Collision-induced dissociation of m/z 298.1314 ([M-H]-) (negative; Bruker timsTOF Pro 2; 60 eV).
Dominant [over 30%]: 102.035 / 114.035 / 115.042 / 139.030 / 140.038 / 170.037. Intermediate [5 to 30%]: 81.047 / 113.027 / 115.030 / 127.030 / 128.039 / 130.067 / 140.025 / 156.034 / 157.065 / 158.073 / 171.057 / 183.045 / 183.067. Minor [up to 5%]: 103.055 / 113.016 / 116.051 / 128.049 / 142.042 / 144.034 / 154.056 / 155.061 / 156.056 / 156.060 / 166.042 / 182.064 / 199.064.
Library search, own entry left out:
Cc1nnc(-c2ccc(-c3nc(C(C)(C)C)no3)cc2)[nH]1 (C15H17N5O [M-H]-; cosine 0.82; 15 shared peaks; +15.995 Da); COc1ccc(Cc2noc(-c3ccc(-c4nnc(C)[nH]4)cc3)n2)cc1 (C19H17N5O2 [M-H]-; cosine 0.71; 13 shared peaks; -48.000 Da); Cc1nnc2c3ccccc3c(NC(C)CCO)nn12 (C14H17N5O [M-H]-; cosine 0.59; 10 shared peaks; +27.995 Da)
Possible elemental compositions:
C15H17N5O2 (+1.5 ppm), C9H19F2N5O4 (-6.1 ppm), C7H22ClN9S (-6.9 ppm), C8H22FN7S2 (+8.2 ppm); 25 CHNOPSFCl formulas within 10 ppm
Molecular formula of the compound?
C15H17N5O2
Output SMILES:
c1cc(-c2nc(C(C)(C)OC)no2)ccc1-c1nnc(C)[nH]1
